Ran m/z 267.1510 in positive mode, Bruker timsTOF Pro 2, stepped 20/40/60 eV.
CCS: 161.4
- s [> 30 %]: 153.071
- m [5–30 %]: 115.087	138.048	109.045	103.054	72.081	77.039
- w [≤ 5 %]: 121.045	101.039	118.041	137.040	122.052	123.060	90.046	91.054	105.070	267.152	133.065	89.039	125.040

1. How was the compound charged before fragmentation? [M+H]+
2. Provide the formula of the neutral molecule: C14H19FN2O2
3. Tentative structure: C=C(C)CNC(=O)NC(C)c1ccc(OC)c(F)c1
